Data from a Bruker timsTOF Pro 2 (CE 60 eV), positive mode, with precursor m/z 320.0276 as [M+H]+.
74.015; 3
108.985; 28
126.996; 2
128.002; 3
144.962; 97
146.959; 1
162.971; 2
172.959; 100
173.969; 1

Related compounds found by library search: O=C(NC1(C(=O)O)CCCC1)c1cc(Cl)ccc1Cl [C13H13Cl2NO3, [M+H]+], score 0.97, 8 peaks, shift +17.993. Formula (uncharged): C13H15Cl2NO2S. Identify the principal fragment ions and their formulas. 144.962 C6H3Cl2+, 108.985 C6H2Cl+. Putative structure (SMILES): CC1CCN(C(=O)c2ccc(Cl)cc2Cl)CCS1=O.
